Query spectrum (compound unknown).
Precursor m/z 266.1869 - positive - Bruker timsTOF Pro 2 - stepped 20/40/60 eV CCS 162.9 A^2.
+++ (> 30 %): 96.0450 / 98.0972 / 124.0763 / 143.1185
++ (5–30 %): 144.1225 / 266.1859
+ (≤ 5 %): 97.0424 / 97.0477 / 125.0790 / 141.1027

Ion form [M+H]+; neutral M computed as 266.1869 - 1.0073 = 265.1796.
Of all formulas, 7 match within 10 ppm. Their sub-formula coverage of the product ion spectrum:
C7H23N9S -0.3 ppm, 13%
C11H24FN3O3 -2.1 ppm, 45%
C14H23N3O2 +2.2 ppm, 96%
C9H24ClN7 +5.5 ppm, 13%
C7H20FN9O +8.1 ppm, 46%
Looks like C14H23N3O2 is the answer: fragments fit, +2.2 ppm, RDBE 5.
Identify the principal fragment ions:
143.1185 C7H15N2O+, loss of C7H9NO
141.1027 C7H13N2O+, loss of C7H11NO
124.0763 C7H10NO+, loss of C7H14N2O
98.0972 C6H12N+, loss of C8H12N2O2
96.0450 C5H6NO+, loss of C9H18N2O
Which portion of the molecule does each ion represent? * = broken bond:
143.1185 *N1CCCCC1(C)C(N)=O
141.1027 *N1CCCCC1(C)C(N)=O
124.0763 *Cc1c(CC)noc1C
98.0972 *N1CCCCC1(*)C
The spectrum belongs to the C14H23N3O2 compound CCc1noc(C)c1CN1CCCCC1(C)C(N)=O.
